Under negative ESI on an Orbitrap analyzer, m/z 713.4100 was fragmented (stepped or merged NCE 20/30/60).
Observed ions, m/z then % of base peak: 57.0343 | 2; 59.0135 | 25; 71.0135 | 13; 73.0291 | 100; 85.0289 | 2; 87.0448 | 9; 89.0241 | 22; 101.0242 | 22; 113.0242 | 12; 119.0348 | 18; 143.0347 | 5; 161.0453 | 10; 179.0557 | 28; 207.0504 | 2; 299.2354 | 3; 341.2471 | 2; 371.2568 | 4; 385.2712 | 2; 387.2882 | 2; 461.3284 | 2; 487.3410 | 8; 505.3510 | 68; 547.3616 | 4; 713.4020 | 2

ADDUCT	[M+HCOO]-
FORMULA	C36H60O11
CLASS	Prenol lipids / Terpene glycosides
SMILES	C(CC(C)C1CCC2(C)C3CCC4C(C)(C(=O)OC5OC(CO)C(O)C(O)C5O)C(O)CC(O)C45CC35CCC12C)C(O)C(C)(C)O
